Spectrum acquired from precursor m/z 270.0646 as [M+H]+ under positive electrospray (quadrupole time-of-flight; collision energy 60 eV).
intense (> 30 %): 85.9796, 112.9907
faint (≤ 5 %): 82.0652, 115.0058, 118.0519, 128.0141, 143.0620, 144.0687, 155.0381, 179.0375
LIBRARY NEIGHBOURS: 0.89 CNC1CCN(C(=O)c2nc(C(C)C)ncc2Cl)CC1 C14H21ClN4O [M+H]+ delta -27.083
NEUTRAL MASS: 269.0567
CANDIDATE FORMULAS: C12H7F4N3 (-1.1 ppm), C11H12ClN3O3 (+2.2 ppm), C11H15Cl2F2N (+8.8 ppm); 27 CHNOPSFCl formulas within 10 ppm
FORMULA: C11H12ClN3O3
SMILES: N(C(=O)c1ncncc1Cl)C1(C(=O)O)CCCC1
